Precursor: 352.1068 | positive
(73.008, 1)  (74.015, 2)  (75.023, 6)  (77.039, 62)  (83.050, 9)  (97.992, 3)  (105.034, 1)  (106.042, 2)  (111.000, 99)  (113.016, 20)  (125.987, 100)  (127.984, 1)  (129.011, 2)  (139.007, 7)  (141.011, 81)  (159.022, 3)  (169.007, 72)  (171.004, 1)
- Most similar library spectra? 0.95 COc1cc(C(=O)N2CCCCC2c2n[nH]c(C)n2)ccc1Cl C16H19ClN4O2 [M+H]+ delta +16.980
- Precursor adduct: [M+H]+
- Top-ranked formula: C16H18ClN3O4
- Fragment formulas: 141.011 C7H6ClO+, 113.016 C6H6Cl+, 111.000 C6H4Cl+, 83.050 C5H7O+, 77.039 C6H5+
- Which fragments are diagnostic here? 77.039 = phenyl
- Structure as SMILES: COc1cc(C(=O)NCC2CCOC2c2nc(C)no2)ccc1Cl
- Which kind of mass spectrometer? Bruker timsTOF Pro 2
- Which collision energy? 60 eV
- CCS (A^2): 183.3
